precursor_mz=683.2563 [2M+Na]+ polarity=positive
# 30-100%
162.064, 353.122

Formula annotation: C16H18N4O4
Q: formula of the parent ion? C32H36N8NaO8+
Annotated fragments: 353.122 C16H18N4NaO4+; 162.064 C6H9N3NaO+
Structural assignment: CC(NC(=O)NCc1nc(C2CC2)no1)c1ccc2c(c1)OCO2
MS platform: Bruker timsTOF Pro 2
Which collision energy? 60 eV
Collision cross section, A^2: 242.7
